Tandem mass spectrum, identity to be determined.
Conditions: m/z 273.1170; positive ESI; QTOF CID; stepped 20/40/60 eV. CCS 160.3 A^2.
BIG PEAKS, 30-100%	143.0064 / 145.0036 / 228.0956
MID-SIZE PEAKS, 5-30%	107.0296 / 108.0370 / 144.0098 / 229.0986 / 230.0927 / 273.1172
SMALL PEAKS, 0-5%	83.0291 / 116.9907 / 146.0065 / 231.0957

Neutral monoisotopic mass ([M+H]+): 273.1170 - 1.0073 = 272.1097 Da
Elemental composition C13H18ClFN2O (+2.0 ppm, RDBE 5), picked from 26 formulas within 10 ppm.
How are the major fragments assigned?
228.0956 C12H16ClFN+, loss of formamide (or NH3 + CO) (CH3NO)
143.0064 C7H5ClF+, loss of C6H14N2O
108.0370 C7H5F+, loss of C6H14ClN2O
107.0296 C7H4F+, loss of C6H15ClN2O
Likely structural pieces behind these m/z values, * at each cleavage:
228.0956 *C(NCc1cc(Cl)ccc1F)C(C)(C)C
143.0064 *Cc1cc(Cl)ccc1F
108.0370 *Cc1cc(*)ccc1F
107.0296 *Cc1cc(*)ccc1F
Solution: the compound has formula C13H18ClFN2O and SMILES CC(C)(C)C(NCc1cc(Cl)ccc1F)C(N)=O.
